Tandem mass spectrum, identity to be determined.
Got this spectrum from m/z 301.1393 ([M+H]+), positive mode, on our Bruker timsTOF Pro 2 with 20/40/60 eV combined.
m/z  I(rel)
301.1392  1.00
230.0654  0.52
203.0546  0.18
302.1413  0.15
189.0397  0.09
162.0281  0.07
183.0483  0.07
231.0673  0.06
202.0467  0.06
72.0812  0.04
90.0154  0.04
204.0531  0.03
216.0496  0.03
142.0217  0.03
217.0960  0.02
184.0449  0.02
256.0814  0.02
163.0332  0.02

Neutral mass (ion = [M+H]+): 301.1393 - 1.0073 = 300.1320 Da.
Note: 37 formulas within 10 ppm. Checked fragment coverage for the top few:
C13H20N2O6 -0.4 ppm, 71%
C7H21FN8S2 +1.9 ppm, 77%
C12H15F3N6 +3.3 ppm, 77%
C14H21FN2O2S +4.2 ppm, 71%
Tie-break: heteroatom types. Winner C12H15F3N6 (+3.3 ppm, RDBE 7); runner-up C7H21FN8S2 needs more element kinds.
Key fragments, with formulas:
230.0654 C8H7F3N5+, loss of C4H9N
216.0496 C7H5F3N5+, loss of C5H11N
189.0397 C6H4F3N4+, loss of C6H12N2
72.0812 C4H10N+, loss of C8H6F3N5
Fragmentation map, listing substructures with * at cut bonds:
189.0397 *c1cc(C(F)(F)F)nc2ncnn12
Thus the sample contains 1-ethyl-4-[5-(trifluoromethyl)-[1,2,4]triazolo[1,5-a]pyrimidin-7-yl]piperazine (C12H15F3N6), drawn as FC(F)(F)c1cc(N2CCN(CC)CC2)n2ncnc2n1.
